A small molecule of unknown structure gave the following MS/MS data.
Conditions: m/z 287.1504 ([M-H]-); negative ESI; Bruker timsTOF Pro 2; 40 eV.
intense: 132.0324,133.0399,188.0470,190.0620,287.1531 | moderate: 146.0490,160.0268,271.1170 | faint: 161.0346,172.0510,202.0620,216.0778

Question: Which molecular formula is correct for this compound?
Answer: C15H20N4O2
Question: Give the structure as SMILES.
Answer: CN1CCC(N(C)C(=O)c2ccc3[nH]c(=O)[nH]c3c2)CC1
